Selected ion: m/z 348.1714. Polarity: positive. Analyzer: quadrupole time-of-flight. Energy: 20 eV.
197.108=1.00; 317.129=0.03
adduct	[M+H]+
neutral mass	347.1634
candidate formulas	C21H21N3O2 (+2.2 ppm), C14H18FN9O (+6.6 ppm), C18H25N3O2S (-7.6 ppm); 52 CHNOPSFCl formulas within 10 ppm
formula	C21H21N3O2
fragments	197.108 C13H13N2+
smiles	C(=O)(NC)c1ccccc1OCc1nn(-c2ccccc2)c2c1CCC2
